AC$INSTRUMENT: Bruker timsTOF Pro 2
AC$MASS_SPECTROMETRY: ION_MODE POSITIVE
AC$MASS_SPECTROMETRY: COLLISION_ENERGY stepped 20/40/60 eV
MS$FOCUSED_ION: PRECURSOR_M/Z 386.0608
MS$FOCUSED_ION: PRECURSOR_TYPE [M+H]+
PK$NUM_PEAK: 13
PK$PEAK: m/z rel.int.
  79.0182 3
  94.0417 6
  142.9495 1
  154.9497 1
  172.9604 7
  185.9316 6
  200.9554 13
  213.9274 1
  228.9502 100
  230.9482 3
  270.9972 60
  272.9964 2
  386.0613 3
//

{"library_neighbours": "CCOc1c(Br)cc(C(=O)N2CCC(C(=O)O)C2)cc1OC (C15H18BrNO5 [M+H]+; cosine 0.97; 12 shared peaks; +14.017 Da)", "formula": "C16H20BrNO5", "fragments": "270.9972 C11H12BrO3+; 228.9502 C8H6BrO3+; 200.9554 C7H6BrO2+; 172.9604 C6H6BrO+", "smiles": "CCCOc1c(Br)cc(C(=O)N2CCCC2C(=O)O)cc1OC"}
